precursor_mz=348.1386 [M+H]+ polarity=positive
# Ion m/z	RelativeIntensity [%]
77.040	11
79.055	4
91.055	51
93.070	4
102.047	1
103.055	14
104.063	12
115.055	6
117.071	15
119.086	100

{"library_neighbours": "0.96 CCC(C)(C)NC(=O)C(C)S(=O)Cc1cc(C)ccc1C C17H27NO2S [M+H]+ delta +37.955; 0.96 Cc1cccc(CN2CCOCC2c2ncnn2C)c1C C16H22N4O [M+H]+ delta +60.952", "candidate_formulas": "C14H22FN3O4S (-0.5 ppm), C9H23ClFN7O2S (+1.9 ppm), C17H21N3O3S (+2.8 ppm), C9H26ClN7OS2 (-4.5 ppm); 72 CHNOPSFCl formulas within 10 ppm", "formula": "C17H21N3O3S", "diagnostic_ions": "91.055 = benzyl/tropylium, 77.040 = phenyl", "smiles": "Cc1cccc(C)c1CN(C)C(=O)Nc1cc(S(C)(=O)=O)ccn1", "instrument": "Bruker timsTOF Pro 2", "collision_energy": "60 eV", "ccs": "178.1"}
